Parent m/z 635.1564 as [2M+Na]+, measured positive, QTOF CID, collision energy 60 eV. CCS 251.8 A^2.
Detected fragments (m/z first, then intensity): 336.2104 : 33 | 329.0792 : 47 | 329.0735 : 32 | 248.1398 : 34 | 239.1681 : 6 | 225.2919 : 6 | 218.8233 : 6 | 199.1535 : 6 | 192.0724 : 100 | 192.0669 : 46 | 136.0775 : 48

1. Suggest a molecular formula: C15H15FN2O2S
2. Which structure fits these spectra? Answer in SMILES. Cc1nc(CC(=O)NC2(c3ccccc3F)COC2)cs1
3. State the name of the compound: N-[3-(2-fluorophenyl)oxetan-3-yl]-2-(2-methyl-1,3-thiazol-4-yl)acetamide
